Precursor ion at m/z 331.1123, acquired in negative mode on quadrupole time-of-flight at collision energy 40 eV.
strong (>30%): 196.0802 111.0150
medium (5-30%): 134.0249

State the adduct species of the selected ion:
[M-H]-
Candidate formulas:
C17H20N2O3S (+0.3 ppm), C14H18F2N2O5 (+3.6 ppm), C12H18ClFN6O2 (+9.6 ppm); 72 CHNOPSFCl formulas within 10 ppm
Give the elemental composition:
C17H20N2O3S
Identify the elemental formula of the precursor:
C17H19N2O3S-
For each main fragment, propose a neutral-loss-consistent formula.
196.0802 C10H14NOS-, 134.0249 C7H4NO2-, 111.0150 C5H5NS-
What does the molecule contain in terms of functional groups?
amide; phenol; benzene ring; thiophene
Structure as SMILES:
Cc1cc(NC(=O)C(C)(C)C)sc1C(=O)Nc1ccccc1O
